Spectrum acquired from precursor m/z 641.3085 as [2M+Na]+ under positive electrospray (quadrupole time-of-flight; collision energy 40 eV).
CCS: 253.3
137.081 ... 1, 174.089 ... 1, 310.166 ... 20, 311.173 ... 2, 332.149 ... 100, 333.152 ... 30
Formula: C17H19N5O
Smiles: Cc1ccc(-c2nc(CN3CCn4c(C)nnc4C3)co2)cc1
